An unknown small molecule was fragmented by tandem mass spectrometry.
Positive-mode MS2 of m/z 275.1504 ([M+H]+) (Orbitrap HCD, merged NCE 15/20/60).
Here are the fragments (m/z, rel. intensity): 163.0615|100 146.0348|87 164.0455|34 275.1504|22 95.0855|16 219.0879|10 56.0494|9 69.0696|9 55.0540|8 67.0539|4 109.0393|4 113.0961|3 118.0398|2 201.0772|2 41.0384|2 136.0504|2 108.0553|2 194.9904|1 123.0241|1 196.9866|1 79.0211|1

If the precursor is [M+H]+, then M = 275.1504 - 1.0073 = 274.1431 Da.
7 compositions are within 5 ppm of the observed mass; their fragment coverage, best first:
C14H18N4O2 +0.5 ppm, 99%
C9H19ClN8 +3.7 ppm, 81%
C14H26OS2 +2.2 ppm, 52%
C11H19FN4O3 -3.6 ppm, 19%
C9H21F3N4S -2.8 ppm, 12%
The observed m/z 113.0961 matches C7H13O+, which is contained in C14H18N4O2 and absent from C9H19ClN8.
Consensus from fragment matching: C14H18N4O2 (+0.5 ppm error, RDBE 8).
Interpretation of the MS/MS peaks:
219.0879 C10H11N4O2+, loss of C4H8
163.0615 C7H7N4O+, loss of C7H12O
146.0348 C7H4N3O+, loss of C7H15NO
95.0855 C7H11+, loss of C7H8N4O2
69.0696 C5H9+, loss of C9H10N4O2
56.0494 C3H6N+, loss of C11H13N3O2
55.0540 C4H7+, loss of C10H12N4O2
Here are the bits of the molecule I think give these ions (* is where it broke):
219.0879 *OCCC(*)NC(=O)c1cnn2cccnc12
163.0615 *NC(=O)c1cnn2cccnc12
146.0348 *C(=O)c1cnn2cccnc12
55.0540 *CC(*)(C)C
Correct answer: CC1(C)CC(NC(=O)c2cnn3cccnc23)CCO1 with formula C14H18N4O2
